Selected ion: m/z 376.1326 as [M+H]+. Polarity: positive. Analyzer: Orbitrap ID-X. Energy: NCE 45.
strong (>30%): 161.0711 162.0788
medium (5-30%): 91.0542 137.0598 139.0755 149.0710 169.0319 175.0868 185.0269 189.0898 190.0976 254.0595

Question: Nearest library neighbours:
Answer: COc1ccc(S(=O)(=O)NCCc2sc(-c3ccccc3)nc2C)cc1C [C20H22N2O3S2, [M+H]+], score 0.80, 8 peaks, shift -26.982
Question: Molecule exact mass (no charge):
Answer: 375.1253
Question: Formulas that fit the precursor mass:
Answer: C18H21N3O4S (+0.1 ppm), C13H19ClF5N5 (+1.1 ppm), C13H24F2NO7P (-1.4 ppm), C11H24ClFN5O4P (+3.9 ppm); 56 CHNOPSFCl formulas within 5 ppm
Question: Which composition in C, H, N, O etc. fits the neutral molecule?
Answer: C18H21N3O4S
Question: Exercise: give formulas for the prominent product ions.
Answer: 175.0868 C10H11N2O+; 162.0788 C9H10N2O+; 161.0711 C9H9N2O+
Question: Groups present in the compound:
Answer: methoxy; sulfonamide; benzene ring; furan; imidazole
Question: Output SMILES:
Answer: COc1ccc(S(=O)(=O)NCCc2nc(-c3ccco3)cn2C)c(C)c1
